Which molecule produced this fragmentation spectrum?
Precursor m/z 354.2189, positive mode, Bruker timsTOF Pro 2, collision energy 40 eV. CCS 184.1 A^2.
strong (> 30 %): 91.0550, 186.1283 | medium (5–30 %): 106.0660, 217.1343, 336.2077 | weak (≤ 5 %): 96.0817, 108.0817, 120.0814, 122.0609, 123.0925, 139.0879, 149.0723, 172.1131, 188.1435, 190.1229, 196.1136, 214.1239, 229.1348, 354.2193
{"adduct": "[M+H]+", "precursor_ion": "C21H28N3O2+", "neutral_losses": "H2O (water) to 336.2077", "diagnostic_ions": "91.0550 = benzyl/tropylium", "formula": "C21H27N3O2", "rdbe": "10", "smiles": "Cc1ccncc1CNC(=O)CC1(O)CCCN(Cc2ccccc2)C1"}
